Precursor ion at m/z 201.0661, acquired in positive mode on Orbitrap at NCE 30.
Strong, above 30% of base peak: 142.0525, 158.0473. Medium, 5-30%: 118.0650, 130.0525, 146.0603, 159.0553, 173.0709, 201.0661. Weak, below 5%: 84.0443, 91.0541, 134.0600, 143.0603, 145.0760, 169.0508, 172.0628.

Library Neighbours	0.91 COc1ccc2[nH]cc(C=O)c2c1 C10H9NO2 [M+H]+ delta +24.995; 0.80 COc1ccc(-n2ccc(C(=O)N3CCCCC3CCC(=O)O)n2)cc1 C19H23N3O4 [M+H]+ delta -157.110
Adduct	[M+H-H2O]+
Formula	C11H10N2O3
Fragments	158.0473 C9H6N2O+; 142.0525 C9H6N2+; 130.0525 C8H6N2+
Name	1-(4-methoxyphenyl)-1H-pyrazole-3-carboxylic acid
Smiles	COc1ccc(-n2ccc(C(=O)O)n2)cc1
